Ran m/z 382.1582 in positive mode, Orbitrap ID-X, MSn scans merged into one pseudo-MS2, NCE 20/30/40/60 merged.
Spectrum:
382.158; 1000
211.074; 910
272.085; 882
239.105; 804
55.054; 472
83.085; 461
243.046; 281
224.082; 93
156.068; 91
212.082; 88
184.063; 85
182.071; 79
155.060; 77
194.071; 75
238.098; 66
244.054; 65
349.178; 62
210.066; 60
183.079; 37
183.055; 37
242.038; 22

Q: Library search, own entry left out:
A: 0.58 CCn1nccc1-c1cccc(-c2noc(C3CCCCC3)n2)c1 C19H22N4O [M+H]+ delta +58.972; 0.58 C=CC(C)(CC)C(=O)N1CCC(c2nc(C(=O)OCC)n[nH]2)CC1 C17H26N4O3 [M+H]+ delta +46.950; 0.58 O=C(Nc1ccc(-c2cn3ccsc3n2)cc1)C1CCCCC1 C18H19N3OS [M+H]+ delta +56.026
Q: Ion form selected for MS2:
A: [M+H]+
Q: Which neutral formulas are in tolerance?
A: C21H23N3O2S (-0.5 ppm), C29H19N (-2.2 ppm), C14H26ClFN5O2P (+3.3 ppm), C16H18F3N7O (-4.1 ppm); 48 CHNOPSFCl formulas within 5 ppm
Q: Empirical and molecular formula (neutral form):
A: C21H23N3O2S
Q: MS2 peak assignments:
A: 272.085 C14H14N3OS+; 184.063 C11H8N2O+; 156.068 C10H8N2+; 83.085 C6H11+; 55.054 C4H7+
Q: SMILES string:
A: CCN1C(=O)c2cccnc2Sc2cc(NC(=O)C3CCCCC3)ccc21
Q: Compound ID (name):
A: N-(6-ETHYL-5-OXO-5,6-DIHYDROPYRIDO[2,3-B][1,5]BENZOTHIAZEPIN-9-YL)CYCLOHEXANECARBOXAMIDE
